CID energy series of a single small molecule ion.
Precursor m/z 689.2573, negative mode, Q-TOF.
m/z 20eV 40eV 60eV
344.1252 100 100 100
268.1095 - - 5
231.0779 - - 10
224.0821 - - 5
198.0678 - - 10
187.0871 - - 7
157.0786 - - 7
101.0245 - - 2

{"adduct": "[2M-H]-", "fragments": "344.1252 C17H18N3O5-; 198.0678 C11H8N3O-", "formula": "C17H19N3O5", "smiles": "C1COC(C(=O)O)CN1C(=O)c1cn(C)nc1-c1ccccc1OC"}
